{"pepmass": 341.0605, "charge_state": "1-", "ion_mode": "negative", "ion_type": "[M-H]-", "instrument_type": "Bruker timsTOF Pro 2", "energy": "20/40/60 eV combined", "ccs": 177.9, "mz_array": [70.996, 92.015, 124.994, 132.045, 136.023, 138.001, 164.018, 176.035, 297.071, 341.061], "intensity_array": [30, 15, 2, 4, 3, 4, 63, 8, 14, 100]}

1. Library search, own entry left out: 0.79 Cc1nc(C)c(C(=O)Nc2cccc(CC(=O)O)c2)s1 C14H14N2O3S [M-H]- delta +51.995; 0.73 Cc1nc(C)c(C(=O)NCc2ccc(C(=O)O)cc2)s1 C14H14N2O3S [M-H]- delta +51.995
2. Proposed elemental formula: C17H14N2O4S
3. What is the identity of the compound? 3-({2-[2-(furan-3-yl)-1,3-thiazol-4-yl]acetamido}methyl)benzoic acid
4. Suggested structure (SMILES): c1sc(-c2ccoc2)nc1CC(=O)NCc1cccc(C(=O)O)c1
